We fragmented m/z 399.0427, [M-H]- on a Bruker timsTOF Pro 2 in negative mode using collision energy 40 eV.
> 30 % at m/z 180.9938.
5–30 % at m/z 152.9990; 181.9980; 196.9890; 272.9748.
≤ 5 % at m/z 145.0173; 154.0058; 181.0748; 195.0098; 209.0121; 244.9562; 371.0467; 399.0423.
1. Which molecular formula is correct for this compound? C16H17ClN2O6S
2. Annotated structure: COCCN(Cc1ccco1)S(=O)(=O)c1cc2c(cc1Cl)NC(=O)CO2
